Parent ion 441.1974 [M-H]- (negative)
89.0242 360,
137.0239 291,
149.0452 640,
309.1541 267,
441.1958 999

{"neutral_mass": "442.2050", "candidate_formulas": "C19H33ClF2N2O5 (+0.2 ppm), C18H34O12 (-0.8 ppm), C19H29F2N6O2P (-2.5 ppm), C11H30F3N8O5P (+4.0 ppm); 76 CHNOPSFCl formulas within 5 ppm", "formula": "C18H34O12", "precursor_ion": "C18H33O12-", "smiles": "CC(C)C(O)(CO)CCOC1OC(COC2OCC(O)(CO)C2O)C(O)C(O)C1O", "instrument": "Orbitrap ID-X", "collision_energy": "NCE 20%"}
